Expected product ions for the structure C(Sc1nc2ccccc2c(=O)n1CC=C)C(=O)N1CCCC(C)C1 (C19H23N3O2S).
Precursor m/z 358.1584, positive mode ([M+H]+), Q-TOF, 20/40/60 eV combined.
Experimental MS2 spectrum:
98.097 2
100.112 2
132.045 26
162.001 3
172.077 3
191.028 3
219.023 11
231.059 2
259.054 100
261.052 6
358.159 2
CCS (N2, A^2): 185.5
